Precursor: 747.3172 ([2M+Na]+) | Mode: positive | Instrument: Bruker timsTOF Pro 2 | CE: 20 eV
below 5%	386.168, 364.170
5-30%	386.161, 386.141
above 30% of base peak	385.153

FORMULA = C19H23FN2O4
PRECURSOR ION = C38H46F2N4NaO8+
